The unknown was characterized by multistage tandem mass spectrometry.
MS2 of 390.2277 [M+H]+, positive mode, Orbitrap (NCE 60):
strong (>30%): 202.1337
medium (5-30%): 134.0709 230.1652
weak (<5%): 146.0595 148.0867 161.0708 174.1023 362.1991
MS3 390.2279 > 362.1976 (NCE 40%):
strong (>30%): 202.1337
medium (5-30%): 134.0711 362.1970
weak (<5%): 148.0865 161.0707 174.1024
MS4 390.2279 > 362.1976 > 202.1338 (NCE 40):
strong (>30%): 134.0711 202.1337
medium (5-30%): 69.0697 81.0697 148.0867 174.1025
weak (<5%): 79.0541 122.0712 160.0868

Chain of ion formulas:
C23H28N5O+ -(C2H4)-> C21H24N5O+ -(C9H8N2O)-> C12H16N3+
Proposed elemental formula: C23H27N5O. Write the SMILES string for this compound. O=c1c2ccccc2nc(C)n1CC1CCN(c2cc(C3CCC3)ncn2)CC1.
